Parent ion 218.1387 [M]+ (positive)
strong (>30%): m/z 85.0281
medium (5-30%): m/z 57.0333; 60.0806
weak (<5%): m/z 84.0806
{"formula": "C10H20NO4+", "precursor_ion": "C10H20NO4+", "fragments": "85.0281 C4H5O2+, 60.0806 C3H10N+, 57.0333 C3H5O+", "class": "Fatty Acyls / Fatty acid esters", "smiles": "[N+](C)(C)(C)CC(CC(=O)O)OC(=O)CC", "name": "Propionyl-L-Carnitine", "main_genus": "Homo", "instrument": "Orbitrap ID-X", "collision_energy": "NCE 60%"}
